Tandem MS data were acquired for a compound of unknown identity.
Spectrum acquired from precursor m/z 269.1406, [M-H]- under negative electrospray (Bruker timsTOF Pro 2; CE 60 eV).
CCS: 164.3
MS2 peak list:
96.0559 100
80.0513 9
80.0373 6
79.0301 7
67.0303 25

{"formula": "C15H18N4O", "smiles": "c1ccccc1C1(CNC(=O)NCc2cc[nH]n2)CC1", "name": "3-[(1-phenylcyclopropyl)methyl]-1-[(1H-pyrazol-3-yl)methyl]urea"}
